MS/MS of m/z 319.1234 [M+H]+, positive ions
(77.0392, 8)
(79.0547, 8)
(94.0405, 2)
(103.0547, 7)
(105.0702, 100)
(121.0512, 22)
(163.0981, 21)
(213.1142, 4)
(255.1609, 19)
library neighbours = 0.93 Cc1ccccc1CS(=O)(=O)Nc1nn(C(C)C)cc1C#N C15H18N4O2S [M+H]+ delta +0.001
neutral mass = 318.1150
candidate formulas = C13H12F2N8 (+2.6 ppm), C15H24ClO3P (+3.0 ppm), C15H18N4O2S (+3.4 ppm), C11H23FO7S (+4.0 ppm); 57 CHNOPSFCl formulas within 10 ppm
formula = C15H18N4O2S
fragments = 105.0702 C8H9+; 103.0547 C8H7+; 79.0547 C6H7+; 77.0392 C6H5+
groups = nitrile, sulfonamide, benzene ring, pyrazole
smiles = c1c(C)cccc1CS(=O)(=O)Nc1nn(C(C)C)cc1C#N
instrument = Bruker timsTOF Pro 2
collision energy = 20/40/60 eV combined
ccs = 168.1
